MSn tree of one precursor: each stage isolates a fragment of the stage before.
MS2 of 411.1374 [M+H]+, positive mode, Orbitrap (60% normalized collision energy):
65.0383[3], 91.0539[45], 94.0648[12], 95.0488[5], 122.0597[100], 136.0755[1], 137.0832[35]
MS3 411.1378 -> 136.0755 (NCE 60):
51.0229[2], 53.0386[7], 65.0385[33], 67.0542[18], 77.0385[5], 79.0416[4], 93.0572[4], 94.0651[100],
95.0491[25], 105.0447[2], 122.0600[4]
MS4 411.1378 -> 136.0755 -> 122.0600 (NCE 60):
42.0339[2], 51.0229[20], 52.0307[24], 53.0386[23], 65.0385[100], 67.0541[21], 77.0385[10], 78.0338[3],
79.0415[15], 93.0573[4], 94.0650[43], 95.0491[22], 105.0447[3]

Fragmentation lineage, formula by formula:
C22H23N2O4S+ -(C14H13NO3S)-> C8H10NO+ -(CH2)-> C7H8NO+
Formula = C22H22N2O4S
Smiles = COc1ccccc1N(C)S(=O)(=O)c1ccc(C(=O)NCc2ccccc2)cc1
